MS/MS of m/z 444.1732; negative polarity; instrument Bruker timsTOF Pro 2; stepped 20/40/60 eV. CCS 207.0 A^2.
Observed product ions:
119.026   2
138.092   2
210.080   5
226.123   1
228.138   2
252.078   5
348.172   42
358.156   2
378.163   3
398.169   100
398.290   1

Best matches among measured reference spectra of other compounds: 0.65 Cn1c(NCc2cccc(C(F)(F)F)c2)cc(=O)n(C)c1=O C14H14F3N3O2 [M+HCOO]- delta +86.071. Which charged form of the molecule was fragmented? [M+HCOO]-. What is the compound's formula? C22H23F2N3O2. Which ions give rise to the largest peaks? 398.169 C22H22F2N3O2-; 210.080 C13H10N2O-. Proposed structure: O=C(Nc1ccncc1)c1ccc(CNC(=O)C2CCCC3(C2)CC3(F)F)cc1.
